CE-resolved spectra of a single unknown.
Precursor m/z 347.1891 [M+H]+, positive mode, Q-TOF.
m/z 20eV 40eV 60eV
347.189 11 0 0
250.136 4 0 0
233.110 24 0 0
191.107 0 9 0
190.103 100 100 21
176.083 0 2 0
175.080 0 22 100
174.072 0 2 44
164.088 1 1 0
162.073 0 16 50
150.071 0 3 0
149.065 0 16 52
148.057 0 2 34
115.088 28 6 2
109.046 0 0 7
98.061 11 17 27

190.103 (C12H13FN+) rules the low-energy spectrum, and 175.080 (C11H10FN+) rules the high-energy one.
Fragment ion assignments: 233.110 C13H14FN2O+; 190.103 C12H13FN+; 175.080 C11H10FN+; 174.072 C11H9FN+; 162.073 C10H9FN+; 149.065 C9H8FN+; 148.057 C9H7FN+; 115.088 C5H11N2O+. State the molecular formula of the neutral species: C18H23FN4O2. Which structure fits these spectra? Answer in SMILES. CC(Cc1cn(C)c2ccc(F)cc12)NC(=O)NC1CC(=O)N(C)C1.
